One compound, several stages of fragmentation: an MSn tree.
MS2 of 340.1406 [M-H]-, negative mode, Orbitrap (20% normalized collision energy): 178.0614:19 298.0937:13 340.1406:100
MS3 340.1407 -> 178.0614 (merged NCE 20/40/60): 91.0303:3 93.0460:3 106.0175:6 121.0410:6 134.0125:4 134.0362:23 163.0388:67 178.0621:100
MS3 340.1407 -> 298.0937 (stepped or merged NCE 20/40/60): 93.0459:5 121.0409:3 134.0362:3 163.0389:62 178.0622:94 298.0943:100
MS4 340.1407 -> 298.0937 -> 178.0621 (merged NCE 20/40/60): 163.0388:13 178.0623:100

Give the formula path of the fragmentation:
C17H18N5O3- -(C9H10N2O)-> C8H8N3O2-
C17H18N5O3- -(C3H6)-> C14H12N5O3- -(C6H4N2O)-> C8H8N3O2-
formula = C17H19N5O3
smiles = CCCn1c(C(=O)Nc2cccnc2)cc2c(=O)n(C)c(=O)n(C)c21
